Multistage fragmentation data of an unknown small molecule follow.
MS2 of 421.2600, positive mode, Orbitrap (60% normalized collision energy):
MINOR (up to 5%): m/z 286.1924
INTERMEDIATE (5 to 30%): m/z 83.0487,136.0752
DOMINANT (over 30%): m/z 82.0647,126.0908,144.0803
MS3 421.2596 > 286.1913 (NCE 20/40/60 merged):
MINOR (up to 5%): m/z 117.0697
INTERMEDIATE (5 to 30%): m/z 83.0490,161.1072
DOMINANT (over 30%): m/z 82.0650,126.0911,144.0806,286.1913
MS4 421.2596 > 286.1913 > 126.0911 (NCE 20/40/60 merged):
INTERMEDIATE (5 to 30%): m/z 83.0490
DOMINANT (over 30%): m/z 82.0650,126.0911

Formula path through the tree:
C25H33N4O2+ -(C8H9NO)-> C17H24N3O+ -(C10H12N2)-> C7H12NO+
{"adduct": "[M+H]+", "formula": "C25H32N4O2", "smiles": "Cc1[nH]c(C(=O)N2CCC(CC(=O)NCCc3c[nH]c4ccccc34)CC2)c(C)c1C", "name": "N-[2-(1H-indol-3-yl)ethyl]-2-[1-(3,4,5-trimethyl-1H-pyrrole-2-carbonyl)piperidin-4-yl]acetamide"}
